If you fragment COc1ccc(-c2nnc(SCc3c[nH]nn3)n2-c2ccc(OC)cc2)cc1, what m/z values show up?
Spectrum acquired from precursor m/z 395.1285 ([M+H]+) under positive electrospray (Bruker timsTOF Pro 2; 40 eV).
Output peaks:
  134.060=0.117
  148.064=0.027
  149.071=0.033
  166.027=0.035
  240.102=0.070
  282.124=0.032
  298.065=0.043
  299.073=0.065
  312.081=0.208
  313.088=0.129
  314.096=1.000
  395.130=0.032
